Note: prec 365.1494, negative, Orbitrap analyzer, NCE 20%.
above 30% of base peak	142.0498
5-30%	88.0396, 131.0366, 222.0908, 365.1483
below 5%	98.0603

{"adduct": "[M-H]-", "neutral_mass": "366.1580", "candidate_formulas": "C13H27Cl2F3N4 (+0.5 ppm), C14H24F6N2S (+0.6 ppm), C21H22N2O4 (-3.5 ppm), C11H26ClF3N6S (-3.7 ppm); 43 CHNOPSFCl formulas within 5 ppm", "formula": "C21H22N2O4", "fragments": "222.0908 C15H12NO-; 142.0498 C6H8NO3-; 131.0366 C8H5NO-; 88.0396 C3H6NO2-", "smiles": "CC(NC(=O)CCn1ccc2ccc(OCc3ccccc3)cc21)C(=O)O"}
